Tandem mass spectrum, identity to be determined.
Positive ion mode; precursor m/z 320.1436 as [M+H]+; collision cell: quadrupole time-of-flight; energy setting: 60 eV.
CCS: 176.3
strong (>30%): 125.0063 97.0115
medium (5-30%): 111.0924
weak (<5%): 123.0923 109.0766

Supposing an [M+H]+ ion, M works out to 320.1436 - 1.0073 = 319.1363 Da.
formula_candidates=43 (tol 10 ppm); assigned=C16H21N3O2S; error=+2.7 ppm; rdbe=8
Fragment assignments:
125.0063 C6H5OS+, loss of C10H17N3O
111.0924 C6H11N2+, loss of C10H11NO2S
97.0115 C5H5S+, loss of C11H17N3O2
ID: Cc1cscc1C(=O)NC1CCOC1c1c(C)nn(C)c1C  FORMULA: C16H21N3O2S
